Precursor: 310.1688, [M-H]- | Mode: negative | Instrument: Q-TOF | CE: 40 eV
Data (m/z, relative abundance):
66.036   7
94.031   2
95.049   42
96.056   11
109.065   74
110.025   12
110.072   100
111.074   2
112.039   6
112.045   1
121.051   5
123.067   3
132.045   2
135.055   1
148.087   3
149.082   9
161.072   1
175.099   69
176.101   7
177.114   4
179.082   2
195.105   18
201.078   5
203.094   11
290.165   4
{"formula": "C14H22FN5O2", "smiles": "CCc1nc(CN2CC(F)CC2C(=O)N2CCOCC2)n[nH]1"}
